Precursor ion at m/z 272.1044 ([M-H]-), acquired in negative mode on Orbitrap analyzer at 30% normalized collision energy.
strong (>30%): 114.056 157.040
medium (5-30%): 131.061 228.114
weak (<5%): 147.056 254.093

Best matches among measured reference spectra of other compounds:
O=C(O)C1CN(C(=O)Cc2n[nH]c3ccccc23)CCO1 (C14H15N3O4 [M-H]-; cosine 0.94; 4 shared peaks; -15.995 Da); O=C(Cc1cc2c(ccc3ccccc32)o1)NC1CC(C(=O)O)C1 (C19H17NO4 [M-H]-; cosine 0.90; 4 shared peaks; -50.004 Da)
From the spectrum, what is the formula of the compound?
C14H15N3O3
Write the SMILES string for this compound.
O=C(O)C1CCCN1C(=O)Cc1[nH]nc2ccccc12
